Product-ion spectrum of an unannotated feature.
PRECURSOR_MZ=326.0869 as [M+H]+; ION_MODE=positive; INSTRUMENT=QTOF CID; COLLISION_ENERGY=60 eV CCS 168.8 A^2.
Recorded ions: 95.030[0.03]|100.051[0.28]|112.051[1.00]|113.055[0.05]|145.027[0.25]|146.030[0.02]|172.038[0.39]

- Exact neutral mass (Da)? 325.0787
- Peak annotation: 145.027 C7H4F3+, 100.051 C3H6N3O+
- Going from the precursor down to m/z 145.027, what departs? C6H7N5O2
- Which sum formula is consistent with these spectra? C13H10F3N5O2
- Functional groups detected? benzene ring, trifluoromethyl
- SMILES: Cn1cnn(Cc2nc(-c3cccc(C(F)(F)F)c3)no2)c1=O
